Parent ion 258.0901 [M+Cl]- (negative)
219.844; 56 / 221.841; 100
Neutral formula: C12H17NO3. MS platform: Orbitrap ID-X. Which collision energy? merged NCE 15/20/60.
